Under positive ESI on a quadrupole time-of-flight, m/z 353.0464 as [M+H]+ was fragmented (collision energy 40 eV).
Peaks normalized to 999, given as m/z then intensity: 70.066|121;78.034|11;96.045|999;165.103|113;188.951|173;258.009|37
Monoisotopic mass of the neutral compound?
352.0381
Precursor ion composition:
C16H15Cl2N2O3+
MS2 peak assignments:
188.951 C7H3Cl2O2+; 96.045 C5H6NO+; 70.066 C4H8N+
What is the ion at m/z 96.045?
C5H6NO+
Single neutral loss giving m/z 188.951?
C9H12N2O
Diagnostic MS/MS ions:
70.066 = pyrrolinium (proline/pyrrolidine immonium)
What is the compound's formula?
C16H14Cl2N2O3
Total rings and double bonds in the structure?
10
Functional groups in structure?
amide; phenol; benzene ring; pyridine; pyrrolidine; aryl chloride
Annotated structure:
O=C(c1c(O)cc(Cl)cc1Cl)N1CCC(Oc2cccnc2)C1
Annotated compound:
3,5-dichloro-2-[3-(pyridin-3-yloxy)pyrrolidine-1-carbonyl]phenol
